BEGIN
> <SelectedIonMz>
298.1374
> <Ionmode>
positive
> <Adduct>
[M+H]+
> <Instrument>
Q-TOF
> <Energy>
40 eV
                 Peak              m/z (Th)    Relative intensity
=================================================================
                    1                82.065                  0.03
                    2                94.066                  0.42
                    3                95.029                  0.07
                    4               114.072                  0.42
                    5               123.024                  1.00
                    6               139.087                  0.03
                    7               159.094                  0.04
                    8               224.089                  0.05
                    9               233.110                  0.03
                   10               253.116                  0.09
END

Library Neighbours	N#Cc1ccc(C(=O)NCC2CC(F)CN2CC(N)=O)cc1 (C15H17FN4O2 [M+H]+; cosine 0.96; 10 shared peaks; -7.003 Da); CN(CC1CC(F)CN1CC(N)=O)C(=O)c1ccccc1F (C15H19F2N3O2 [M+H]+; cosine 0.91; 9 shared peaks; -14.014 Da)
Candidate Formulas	C14H17F2N3O2 (+4.2 ppm), C13H19N3O5 (-7.9 ppm), C11H24ClN3O2S (+7.9 ppm), C7H14F3N9O (+9.4 ppm); 26 CHNOPSFCl formulas within 10 ppm
Formula	C14H17F2N3O2
Fragments	253.116 C13H15F2N2O+, 123.024 C7H4FO+, 114.072 C6H9FN+, 95.029 C6H4F+, 94.066 C6H8N+
Smiles	NC(=O)CN1CC(F)CC1CNC(=O)c1ccccc1F
Name	N-{[(2S,4S)-1-(carbamoylmethyl)-4-fluoropyrrolidin-2-yl]methyl}-2-fluorobenzamide
